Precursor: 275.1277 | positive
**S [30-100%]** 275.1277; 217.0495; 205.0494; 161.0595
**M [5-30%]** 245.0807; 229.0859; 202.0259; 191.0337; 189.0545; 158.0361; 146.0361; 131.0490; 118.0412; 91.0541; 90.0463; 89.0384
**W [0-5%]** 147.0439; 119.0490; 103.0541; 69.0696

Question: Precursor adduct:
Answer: [M+H]+
Question: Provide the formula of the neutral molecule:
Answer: C16H18O4
Question: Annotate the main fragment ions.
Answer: 217.0495 C12H9O4+; 205.0494 C11H9O4+; 161.0595 C10H9O2+; 146.0361 C9H6O2+; 131.0490 C9H7O+
Question: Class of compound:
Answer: Phenylpropanoids and polyketides / Coumarins and derivatives
Question: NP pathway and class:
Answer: Shikimates and Phenylpropanoids; Coumarins; Simple coumarins
Question: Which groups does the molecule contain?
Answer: methoxy, benzene ring, prenyl
Question: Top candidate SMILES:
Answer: CC(C)=CCc1c(OC)cc2oc(=O)ccc2c1OC
Question: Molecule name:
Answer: Toddaculin
Question: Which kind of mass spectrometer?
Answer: Orbitrap ID-X, MSn scans merged into one pseudo-MS2
Question: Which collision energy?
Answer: merged NCE 20/40/45/60
